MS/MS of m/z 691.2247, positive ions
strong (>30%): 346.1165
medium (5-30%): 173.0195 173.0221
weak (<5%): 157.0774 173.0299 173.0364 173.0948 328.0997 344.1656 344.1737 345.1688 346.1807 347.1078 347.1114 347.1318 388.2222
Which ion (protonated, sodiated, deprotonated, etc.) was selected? [2M+H]+
Formula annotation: C18H14F3N3O
Annotated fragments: 346.1165 C18H15F3N3O+
SMILES: Cc1n[nH]c(-c2ccccc2)c1NC(=O)c1cccc(C(F)(F)F)c1
Best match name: N-(3-methyl-5-phenyl-1H-pyrazol-4-yl)-3-(trifluoromethyl)benzamide
MS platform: Bruker timsTOF Pro 2
CE: 20/40/60 eV combined
CCS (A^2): 262.8
